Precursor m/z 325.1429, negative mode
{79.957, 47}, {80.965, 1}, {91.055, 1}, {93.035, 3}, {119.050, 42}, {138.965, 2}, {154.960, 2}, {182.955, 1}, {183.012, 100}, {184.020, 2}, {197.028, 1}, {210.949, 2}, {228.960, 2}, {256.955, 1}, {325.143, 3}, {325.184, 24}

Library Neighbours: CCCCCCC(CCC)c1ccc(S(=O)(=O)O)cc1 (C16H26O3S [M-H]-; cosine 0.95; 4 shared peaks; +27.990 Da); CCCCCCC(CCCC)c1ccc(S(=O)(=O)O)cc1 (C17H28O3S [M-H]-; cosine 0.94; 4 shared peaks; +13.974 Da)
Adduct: [M+Cl]-
Formula: C15H22N4O2
Fragments: 119.050 C8H7O-
Groups: amide; pyrazole
Smiles: Cc1noc(C)c1C(C)(C)NC(=O)c1cnn(C(C)C)c1
Instrument: Orbitrap ID-X, MSn scans merged into one pseudo-MS2
Collision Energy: merged NCE 15/20/40/60
